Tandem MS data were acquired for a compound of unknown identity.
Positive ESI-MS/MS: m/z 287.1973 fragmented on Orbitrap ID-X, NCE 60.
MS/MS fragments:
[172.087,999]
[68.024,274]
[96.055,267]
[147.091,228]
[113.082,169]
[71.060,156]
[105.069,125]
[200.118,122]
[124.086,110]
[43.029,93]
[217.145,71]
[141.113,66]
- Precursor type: [M+H]+
- Formula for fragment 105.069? C8H9+
- How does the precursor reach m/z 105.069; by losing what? C7H14N6
- Elemental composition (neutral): C15H22N6
- SMILES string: CCNc1nc(NCC)nc(Nc2ccc(C)c(C)c2)n1
